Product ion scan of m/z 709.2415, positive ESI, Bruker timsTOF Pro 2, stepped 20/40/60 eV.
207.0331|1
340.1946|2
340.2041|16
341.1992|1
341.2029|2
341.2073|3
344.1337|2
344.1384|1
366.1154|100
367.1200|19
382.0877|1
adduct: [2M+Na]+
formula: C14H16F3N5O2
smiles: COC1CN(C(=O)c2c[nH]c(C(F)(F)F)c2)CC1c1cn(C)nn1
name: 4-[(3S,4S)-4-methoxy-1-[5-(trifluoromethyl)-1H-pyrrole-3-carbonyl]pyrrolidin-3-yl]-1-methyl-1H-1,2,3-triazole
